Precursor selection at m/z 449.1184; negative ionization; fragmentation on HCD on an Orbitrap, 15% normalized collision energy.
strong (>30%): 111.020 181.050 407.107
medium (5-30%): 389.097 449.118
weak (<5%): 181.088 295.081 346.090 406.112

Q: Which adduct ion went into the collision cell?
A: [M-H]-
Q: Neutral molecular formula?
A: C20H22N2O10
Q: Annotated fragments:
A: 407.107 C18H19N2O9-, 181.050 C9H9O4-, 111.020 C4H3N2O2-
Q: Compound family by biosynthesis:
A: Carbohydrates / Nucleosides
Q: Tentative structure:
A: COc1cc(O)cc(C)c1C(=O)OC1C(CO)OC(n2ccc(=O)[nH]c2=O)C1OC(C)=O
Q: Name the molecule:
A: kipukasin B
Q: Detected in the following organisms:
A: Aspergillus versicolor
